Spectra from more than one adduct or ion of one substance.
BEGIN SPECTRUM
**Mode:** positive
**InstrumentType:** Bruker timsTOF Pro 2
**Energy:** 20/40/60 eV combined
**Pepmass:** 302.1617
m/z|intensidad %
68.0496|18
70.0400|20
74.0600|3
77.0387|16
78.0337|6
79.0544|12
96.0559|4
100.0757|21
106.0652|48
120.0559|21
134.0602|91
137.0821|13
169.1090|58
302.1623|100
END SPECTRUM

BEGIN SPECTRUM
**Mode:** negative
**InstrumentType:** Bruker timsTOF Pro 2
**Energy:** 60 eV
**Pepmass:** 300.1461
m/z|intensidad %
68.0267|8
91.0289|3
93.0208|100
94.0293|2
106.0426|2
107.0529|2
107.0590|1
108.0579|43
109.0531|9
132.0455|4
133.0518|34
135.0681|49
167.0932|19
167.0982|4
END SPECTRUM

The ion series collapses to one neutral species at 301.1544 from 302.1617 as [M+H]+, 301.1534 from 300.1461 as [M-H]-.
{"formula": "C15H19N5O2", "fragments": "from the [M+H]+ precursor, 169.1090 C7H13N4O+, 134.0602 C8H8NO+, 120.0559 C6H6N3+, 106.0652 C7H8N+, 100.0757 C5H10NO+", "smiles": "C1(c2ncn[nH]2)CC(OC)CN1C(=O)Cc1ccc(C)nc1"}
